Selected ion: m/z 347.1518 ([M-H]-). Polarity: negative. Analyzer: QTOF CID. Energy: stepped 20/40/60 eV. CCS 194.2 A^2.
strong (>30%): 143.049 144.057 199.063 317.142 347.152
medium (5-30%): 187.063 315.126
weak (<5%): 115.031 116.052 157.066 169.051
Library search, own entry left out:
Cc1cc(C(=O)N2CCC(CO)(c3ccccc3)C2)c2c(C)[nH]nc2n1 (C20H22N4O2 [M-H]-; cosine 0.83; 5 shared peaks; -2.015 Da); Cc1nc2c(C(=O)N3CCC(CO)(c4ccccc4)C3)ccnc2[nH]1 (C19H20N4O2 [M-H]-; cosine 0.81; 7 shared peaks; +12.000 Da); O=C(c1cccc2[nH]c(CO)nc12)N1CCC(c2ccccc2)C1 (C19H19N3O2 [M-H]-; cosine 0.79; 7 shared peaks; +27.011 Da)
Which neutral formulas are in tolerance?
C9H25FN6O5S (-0.1 ppm), C20H20N4O2 (+1.3 ppm), C20H28OS2 (+2.6 ppm), C9H22F2N6O6 (+6.3 ppm), C13H25N4O5P (+8.1 ppm); 61 CHNOPSFCl formulas within 10 ppm
Top-ranked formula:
C20H20N4O2
Composition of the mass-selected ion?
C20H19N4O2-
Detected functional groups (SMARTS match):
amide, alcohol, benzene ring, pyrrolidine
Tentative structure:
O=C(c1ccc(-c2ncn[nH]2)cc1)N1CCC(CO)(c2ccccc2)C1
